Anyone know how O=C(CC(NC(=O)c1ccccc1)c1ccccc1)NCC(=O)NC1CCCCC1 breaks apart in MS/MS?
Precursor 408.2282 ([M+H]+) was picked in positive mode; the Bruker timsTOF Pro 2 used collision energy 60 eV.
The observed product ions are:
ABUNDANT at m/z 103.055 [C8H7+] 105.034 [C7H5O+] 131.050 [C9H7O+].
LESS ABUNDANT at m/z 77.039 [C6H5+] 83.086 [C6H11+] 101.035 [C3H5N2O2+].
LOW ABUNDANCE at m/z 91.055 [C7H7+] 100.113 [C6H14N+] 118.065 [C8H8N+] 122.060 [C7H8NO+].
